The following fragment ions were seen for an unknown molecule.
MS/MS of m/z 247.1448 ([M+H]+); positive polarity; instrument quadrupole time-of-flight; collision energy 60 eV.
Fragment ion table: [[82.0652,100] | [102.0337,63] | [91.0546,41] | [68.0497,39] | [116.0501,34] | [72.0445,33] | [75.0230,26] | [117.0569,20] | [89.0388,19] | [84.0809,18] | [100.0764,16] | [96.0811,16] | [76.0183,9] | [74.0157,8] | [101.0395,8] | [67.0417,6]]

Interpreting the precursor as [M+H]+ gives M = 247.1448 - 1.0073, i.e. 246.1375 Da.
10 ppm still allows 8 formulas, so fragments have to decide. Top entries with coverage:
C11H19FN2O3 -1.8 ppm, 61%
C14H18N2O2 +2.8 ppm, 100%
C7H15FN8O +9.1 ppm, 75%
Record: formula C14H18N2O2; mass accuracy +2.8 ppm; RDBE 7; chosen by fragment support.
Assign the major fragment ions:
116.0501 C8H6N+, loss of C6H13NO2
102.0337 C7H4N+, loss of C7H15NO2
91.0546 C7H7+, loss of C7H12N2O2
82.0652 C5H8N+, loss of C9H11NO2
75.0230 C6H3+, loss of C8H16N2O2
72.0445 C3H6NO+, loss of C11H13NO
68.0497 C4H6N+, loss of C10H13NO2
Our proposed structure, N#Cc1cccc(OCCN2CCC(O)CC2)c1, matches the formula C14H18N2O2.
